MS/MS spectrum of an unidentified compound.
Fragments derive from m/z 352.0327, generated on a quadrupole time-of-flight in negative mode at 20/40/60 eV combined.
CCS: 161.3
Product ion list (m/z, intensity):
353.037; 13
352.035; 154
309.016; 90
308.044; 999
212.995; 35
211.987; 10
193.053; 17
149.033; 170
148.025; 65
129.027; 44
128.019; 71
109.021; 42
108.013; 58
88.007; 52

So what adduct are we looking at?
[M-H]-
What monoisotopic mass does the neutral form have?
353.0406
Any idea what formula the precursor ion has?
C10H9F3N5O4S-
Can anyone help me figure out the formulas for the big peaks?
308.044 C9H9F3N5O2S-, 149.033 C5H4F3N2-, 88.007 C5N2-
What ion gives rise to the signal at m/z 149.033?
C5H4F3N2-
Which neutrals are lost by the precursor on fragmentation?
CO2 (carbon dioxide) to 308.044
Composition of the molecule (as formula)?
C10H10F3N5O4S
Equivalents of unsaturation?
7
Substructure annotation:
carboxylic acid, aniline nitrogen, sulfonamide, pyrazole, trifluoromethyl
Structure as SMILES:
Cn1ncc(NS(=O)(=O)c2cnn(CC(F)(F)F)c2)c1C(=O)O
